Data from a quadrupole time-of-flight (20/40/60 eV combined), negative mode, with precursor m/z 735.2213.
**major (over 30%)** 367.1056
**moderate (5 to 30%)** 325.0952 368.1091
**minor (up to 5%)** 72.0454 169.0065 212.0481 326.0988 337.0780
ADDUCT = [2M-H]-
NEUTRAL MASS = 368.1139
FORMULA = C17H21ClN2O5
FRAGMENTS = 325.0952 C15H18ClN2O4-
SMILES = CC(=O)N(CC(=O)O)CC1CN(C(=O)c2cccc(Cl)c2C)CCO1
